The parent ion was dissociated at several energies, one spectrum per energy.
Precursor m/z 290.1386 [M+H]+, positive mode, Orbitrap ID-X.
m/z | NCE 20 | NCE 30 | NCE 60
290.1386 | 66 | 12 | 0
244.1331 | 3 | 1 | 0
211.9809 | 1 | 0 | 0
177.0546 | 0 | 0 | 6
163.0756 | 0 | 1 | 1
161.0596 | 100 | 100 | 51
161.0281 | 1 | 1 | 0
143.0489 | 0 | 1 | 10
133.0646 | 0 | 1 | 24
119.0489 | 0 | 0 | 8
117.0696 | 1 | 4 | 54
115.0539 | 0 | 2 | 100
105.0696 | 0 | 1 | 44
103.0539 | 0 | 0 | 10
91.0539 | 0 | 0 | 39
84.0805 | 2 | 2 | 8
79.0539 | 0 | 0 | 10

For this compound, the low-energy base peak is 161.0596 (C10H9O2+) and the high-energy base peak is 115.0539 (C9H7+).
Q: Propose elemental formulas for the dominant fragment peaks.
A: 161.0596 C10H9O2+; 133.0646 C9H9O+; 117.0696 C9H9+; 115.0539 C9H7+; 105.0696 C8H9+; 91.0539 C7H7+
Q: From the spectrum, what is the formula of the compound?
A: C16H19NO4
Q: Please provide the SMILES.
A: C(=O)(O)C1CCCCN1C(=O)c1cccc2c1COCC2
